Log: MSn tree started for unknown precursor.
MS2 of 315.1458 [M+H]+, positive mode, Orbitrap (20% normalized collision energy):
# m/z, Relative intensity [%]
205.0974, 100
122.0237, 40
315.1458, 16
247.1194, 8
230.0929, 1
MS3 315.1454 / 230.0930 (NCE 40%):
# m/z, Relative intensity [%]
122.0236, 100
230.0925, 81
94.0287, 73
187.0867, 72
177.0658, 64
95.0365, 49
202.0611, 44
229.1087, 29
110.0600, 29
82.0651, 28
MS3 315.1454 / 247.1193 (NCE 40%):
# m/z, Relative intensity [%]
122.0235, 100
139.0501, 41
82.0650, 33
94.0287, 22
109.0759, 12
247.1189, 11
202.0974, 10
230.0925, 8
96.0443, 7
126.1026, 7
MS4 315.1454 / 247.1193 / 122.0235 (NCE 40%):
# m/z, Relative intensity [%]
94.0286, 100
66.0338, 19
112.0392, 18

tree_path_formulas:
C16H19N4O3+, minus C4H4O gives C12H15N4O2+, minus C6H11N3 gives C6H4NO2+
1. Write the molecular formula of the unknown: C16H18N4O3
2. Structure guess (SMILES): O=C(c1cncc(O)c1)N1CCCCC1c1noc(C2CC2)n1
